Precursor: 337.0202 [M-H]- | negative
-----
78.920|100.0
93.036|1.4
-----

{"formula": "C14H15BrN2O3", "fragments": "78.920 Br-", "smiles": "Cc1ccc(CCC(=O)Nc2cc(Br)c(=O)n(C)c2)o1", "instrument": "Bruker timsTOF Pro 2", "collision_energy": "60 eV", "ccs": "177.6"}
